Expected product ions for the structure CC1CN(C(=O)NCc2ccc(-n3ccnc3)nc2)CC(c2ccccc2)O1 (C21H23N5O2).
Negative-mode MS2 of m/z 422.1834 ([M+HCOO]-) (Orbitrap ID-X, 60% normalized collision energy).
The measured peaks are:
large (> 30 %): [44.998 132.081 [C9H10N-]]
medium (5–30 %): [119.050 [C8H7O-] 144.056]
small (≤ 5 %): [67.030 [C3H3N2-] 199.062]
